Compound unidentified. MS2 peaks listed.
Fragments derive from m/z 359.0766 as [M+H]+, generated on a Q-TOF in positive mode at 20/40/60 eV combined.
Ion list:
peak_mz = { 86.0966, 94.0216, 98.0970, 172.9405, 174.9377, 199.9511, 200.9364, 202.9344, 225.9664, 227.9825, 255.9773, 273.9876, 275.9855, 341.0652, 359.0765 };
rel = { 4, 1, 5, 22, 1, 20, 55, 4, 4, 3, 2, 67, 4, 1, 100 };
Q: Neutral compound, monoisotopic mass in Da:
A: 358.0692
Q: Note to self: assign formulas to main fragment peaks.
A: 273.9876 C10H10BrFNO2+; 200.9364 C7H3BrFO+; 199.9511 C7H4BrFN+; 172.9405 C6H3BrF+; 98.0970 C6H12N+
Q: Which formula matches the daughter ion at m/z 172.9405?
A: C6H3BrF+
Q: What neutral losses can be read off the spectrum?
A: C5H11N (piperidine) to 273.9876
Q: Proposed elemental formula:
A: C15H20BrFN2O2
Q: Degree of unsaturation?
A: 6
Q: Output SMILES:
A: O=C(NC(CO)CN1CCCCC1)c1cc(F)cc(Br)c1
